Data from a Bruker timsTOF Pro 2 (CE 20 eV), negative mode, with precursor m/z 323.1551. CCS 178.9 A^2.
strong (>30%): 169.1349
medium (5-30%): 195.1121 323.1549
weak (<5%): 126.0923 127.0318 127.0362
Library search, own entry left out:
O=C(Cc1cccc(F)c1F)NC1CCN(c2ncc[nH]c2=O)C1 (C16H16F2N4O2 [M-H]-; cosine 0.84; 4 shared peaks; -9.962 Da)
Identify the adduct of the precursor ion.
[M-H]-
Q: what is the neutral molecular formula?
C15H24N4O2S
Which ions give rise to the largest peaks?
195.1121 C10H15N2O2-, 169.1349 C9H17N2O-
Best-matching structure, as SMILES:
C1CCC(CC(=O)NCCNC(=O)NCc2scnc2C)C1
What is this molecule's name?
2-cyclopentyl-N-[2-({[(4-methyl-1,3-thiazol-5-yl)methyl]carbamoyl}amino)ethyl]acetamide
